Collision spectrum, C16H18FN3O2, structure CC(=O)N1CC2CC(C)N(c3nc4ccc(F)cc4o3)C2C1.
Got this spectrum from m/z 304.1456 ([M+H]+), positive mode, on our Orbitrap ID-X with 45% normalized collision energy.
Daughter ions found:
68.0491,24 (C4H6N+)
82.0647,15 (C5H8N+)
110.0960,100 (C7H12N+)
121.0643,11 (C8H9O+)
125.1069,16 (C7H13N2+)
151.0749,64
153.0455,11 (C7H6FN2O+)
219.0927,9 (C12H12FN2O+)
220.0877,10 (C11H11FN3O+)
245.1085,48 (C14H14FN2O+)
262.1352,66 (C14H17FN3O+)
304.1461,19
